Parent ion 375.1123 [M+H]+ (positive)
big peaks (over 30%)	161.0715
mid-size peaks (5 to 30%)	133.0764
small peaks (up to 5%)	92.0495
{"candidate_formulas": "C17H18N4O4S (+0.4 ppm), C13H25F2N2O2PS2 (-3.4 ppm), C12H16F2N8O2S (-9.3 ppm); 139 CHNOPSFCl formulas within 10 ppm", "formula": "C17H18N4O4S", "fragments": "161.0715 C9H9N2O+, 133.0764 C8H9N2+", "rdbe": "11", "smiles": "Cn1c(=O)n(CC(=O)Nc2ccc(CS(N)(=O)=O)cc2)c2ccccc21", "name": "2-(3-methyl-2-oxo-2,3-dihydro-1H-1,3-benzodiazol-1-yl)-N-[4-(sulfamoylmethyl)phenyl]acetamide", "instrument": "Bruker timsTOF Pro 2", "collision_energy": "40 eV", "ccs": "180.6"}
